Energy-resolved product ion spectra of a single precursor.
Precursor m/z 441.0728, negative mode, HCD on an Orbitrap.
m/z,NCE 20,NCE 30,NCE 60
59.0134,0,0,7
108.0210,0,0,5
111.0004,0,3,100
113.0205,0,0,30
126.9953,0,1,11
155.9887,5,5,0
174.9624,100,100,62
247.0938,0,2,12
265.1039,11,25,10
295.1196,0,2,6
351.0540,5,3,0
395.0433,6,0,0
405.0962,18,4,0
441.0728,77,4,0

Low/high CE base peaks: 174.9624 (C6H4ClO2S-) / 111.0004 (C6H4Cl-).
Question: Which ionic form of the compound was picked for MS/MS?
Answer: [M-H]-
Question: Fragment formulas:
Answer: 405.0962 C21H19F2O4S-; 247.0938 C15H13F2O-; 174.9624 C6H4ClO2S-; 113.0205 C6H3F2-; 111.0004 C6H4Cl-
Question: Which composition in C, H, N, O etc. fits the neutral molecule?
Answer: C21H21ClF2O4S
Question: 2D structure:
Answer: c1cc(F)cc(C2(S(=O)(=O)c3ccc(Cl)cc3)CCC(CCC(=O)O)CC2)c1F
